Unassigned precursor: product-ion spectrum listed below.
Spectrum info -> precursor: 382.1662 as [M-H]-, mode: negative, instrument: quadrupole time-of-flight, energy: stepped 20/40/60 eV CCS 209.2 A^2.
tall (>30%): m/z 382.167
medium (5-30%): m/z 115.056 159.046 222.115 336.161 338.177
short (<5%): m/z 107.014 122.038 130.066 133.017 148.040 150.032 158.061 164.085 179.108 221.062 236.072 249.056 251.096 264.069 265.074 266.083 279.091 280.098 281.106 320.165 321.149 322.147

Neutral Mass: 383.1733
Precursor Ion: C22H24NO5-
Fragments: 338.177 C21H24NO3-; 336.161 C21H22NO3-; 266.083 C16H12NO3-; 264.069 C16H10NO3-; 222.115 C12H16NO3-; 159.046 C10H7O2-; 122.038 C7H6O2-; 115.056 C9H7-
Neutral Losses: CO2 (carbon dioxide) to 338.177, CH2O2 (formic acid (or H2O + CO)) to 336.161
Formula: C22H25NO5
Rdbe: 11
Groups: carboxylic acid, amide, methoxy, benzene ring
Smiles: COc1cc(C(=O)NC2(C(=O)O)Cc3ccccc3C2)ccc1OCC(C)C
Name: 2-[3-methoxy-4-(2-methylpropoxy)benzamido]-2,3-dihydro-1H-indene-2-carboxylic acid
